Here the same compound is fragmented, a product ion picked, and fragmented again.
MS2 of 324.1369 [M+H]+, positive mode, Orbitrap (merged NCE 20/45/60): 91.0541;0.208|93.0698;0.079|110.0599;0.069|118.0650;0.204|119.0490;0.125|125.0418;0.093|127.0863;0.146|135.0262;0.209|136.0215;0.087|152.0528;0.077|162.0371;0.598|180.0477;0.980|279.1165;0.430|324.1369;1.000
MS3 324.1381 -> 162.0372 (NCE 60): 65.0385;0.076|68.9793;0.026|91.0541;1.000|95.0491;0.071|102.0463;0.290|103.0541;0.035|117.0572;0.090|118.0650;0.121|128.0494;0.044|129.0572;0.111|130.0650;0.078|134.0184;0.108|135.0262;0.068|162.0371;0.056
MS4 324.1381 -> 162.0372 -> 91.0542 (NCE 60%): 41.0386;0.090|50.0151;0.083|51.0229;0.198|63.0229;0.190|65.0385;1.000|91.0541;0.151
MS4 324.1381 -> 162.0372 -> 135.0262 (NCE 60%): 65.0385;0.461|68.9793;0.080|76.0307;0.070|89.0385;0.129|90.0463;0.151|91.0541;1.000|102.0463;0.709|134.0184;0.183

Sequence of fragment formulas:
C15H22N3O3S+ -(C6H14N2O3)-> C9H8NS+ -(CHN)-> C8H7S+
FORMULA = C15H21N3O3S
SMILES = NC(=O)C1(O)CCN(C(=O)c2scnc2C2CCCC2)CC1
